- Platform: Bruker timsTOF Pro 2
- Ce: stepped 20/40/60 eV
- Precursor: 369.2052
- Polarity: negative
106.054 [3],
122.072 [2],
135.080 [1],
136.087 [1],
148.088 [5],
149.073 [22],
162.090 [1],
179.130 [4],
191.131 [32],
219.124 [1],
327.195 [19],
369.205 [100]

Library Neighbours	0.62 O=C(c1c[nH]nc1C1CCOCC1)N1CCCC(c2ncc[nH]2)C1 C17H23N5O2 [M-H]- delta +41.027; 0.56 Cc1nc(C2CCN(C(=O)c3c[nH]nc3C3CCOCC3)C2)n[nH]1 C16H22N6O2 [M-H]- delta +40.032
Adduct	[M-H]-
Candidate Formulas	C11H28ClFN10O (+1.3 ppm), C19H26N6O2 (+2.0 ppm), C18H36ClFO2S (+4.4 ppm), C18H30N2O6 (+5.6 ppm), C11H27FN8O5 (+9.8 ppm); 50 CHNOPSFCl formulas within 10 ppm
Formula	C19H26N6O2
Groups	amide, tertiary amine, benzene ring, piperidine
Smiles	CCc1nc(C2CCN(CC(=O)Nc3ccc(NC(C)=O)cc3)CC2)n[nH]1
